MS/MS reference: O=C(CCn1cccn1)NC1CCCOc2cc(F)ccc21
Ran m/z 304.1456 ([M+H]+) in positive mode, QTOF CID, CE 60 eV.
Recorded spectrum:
dominant [30-100%] at m/z 109.046, 125.040.
intermediate [5-30%] at m/z 115.055, 150.048, 97.046, 137.077, 165.072, 117.071, 77.040, 83.030, 149.040, 91.055.
Collision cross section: 173.6
